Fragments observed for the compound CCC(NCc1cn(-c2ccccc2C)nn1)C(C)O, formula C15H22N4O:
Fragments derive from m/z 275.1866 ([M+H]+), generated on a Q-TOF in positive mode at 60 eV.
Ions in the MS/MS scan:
77.038; 29 C6H5+ | 80.049; 100 C5H6N+ | 82.040; 16 C3H4N3+ | 91.054; 55 C7H7+ | 93.057; 45 | 106.065; 86 | 107.073; 53 | 108.080; 42 | 115.054; 36 | 117.058; 18 | 118.064; 10 | 120.081; 17 | 127.056; 8 | 128.050; 8 | 129.057; 13 | 142.065; 23 | 143.072; 35 | 144.080; 56 | 145.076; 55 | 146.084; 18
